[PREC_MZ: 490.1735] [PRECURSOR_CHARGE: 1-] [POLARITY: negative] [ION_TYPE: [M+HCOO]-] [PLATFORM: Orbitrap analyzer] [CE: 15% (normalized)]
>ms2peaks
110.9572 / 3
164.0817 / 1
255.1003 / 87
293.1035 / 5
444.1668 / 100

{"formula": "C24H23N5O4", "fragments": "444.1668 C24H22N5O4-", "name": "N-(4-{[5-(4-methoxyphenyl)-1,3,4-oxadiazol-2-yl]methoxy}phenyl)-4,5,6,7-tetrahydro-1H-indazole-3-carboxamide", "smiles": "COc1ccc(-c2nnc(COc3ccc(NC(=O)c4n[nH]c5c4CCCC5)cc3)o2)cc1"}
